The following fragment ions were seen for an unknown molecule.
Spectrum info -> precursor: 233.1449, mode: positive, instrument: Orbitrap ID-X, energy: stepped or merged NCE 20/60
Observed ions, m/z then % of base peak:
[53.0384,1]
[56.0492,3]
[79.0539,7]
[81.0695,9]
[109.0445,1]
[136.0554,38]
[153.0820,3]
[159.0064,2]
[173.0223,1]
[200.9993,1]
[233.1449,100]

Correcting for [M+H-H2O]+, the parent compound comes out at 233.1449 + 17.0033 = 250.1482 Da.
With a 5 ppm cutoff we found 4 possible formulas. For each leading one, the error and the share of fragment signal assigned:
C14H19FN2O +0.2 ppm, 94%
C11H20F2N2O2 -4.4 ppm, 30%
Top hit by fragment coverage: C14H19FN2O [+0.2 ppm, RDBE 6]
Top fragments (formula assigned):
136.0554 C8H7FN+, loss of C6H11N
81.0695 C6H9+, loss of C8H9FN2
79.0539 C6H7+, loss of C8H11FN2
Which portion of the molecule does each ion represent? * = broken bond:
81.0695 *CC1CCCC1*
79.0539 *CC1CCCC1*
Solution: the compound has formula C14H19FN2O and SMILES Cc1cc(F)cc(C(=O)NC2CCCC2CN)c1.
